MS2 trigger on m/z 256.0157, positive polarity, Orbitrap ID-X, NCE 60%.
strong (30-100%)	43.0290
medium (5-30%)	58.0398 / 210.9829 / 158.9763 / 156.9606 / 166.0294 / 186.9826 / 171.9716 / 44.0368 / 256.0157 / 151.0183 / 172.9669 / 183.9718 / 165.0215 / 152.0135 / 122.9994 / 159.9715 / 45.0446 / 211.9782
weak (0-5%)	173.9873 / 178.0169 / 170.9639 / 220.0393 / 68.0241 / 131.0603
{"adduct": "[M+H]+", "neutral_mass": "255.0079", "precursor_ion": "C9H8Cl2N5+", "fragments": "220.0393 C9H7ClN5+", "neutral_losses": "ClH (hydrogen chloride) to 220.0393", "formula": "C9H7Cl2N5", "rdbe": "8", "class": "Benzene and substituted derivatives / Halobenzenes", "groups": "benzene ring, aryl chloride", "smiles": "c1(N)nnc(-c2cccc(Cl)c2Cl)c(N)n1", "name": "lamotrigine"}
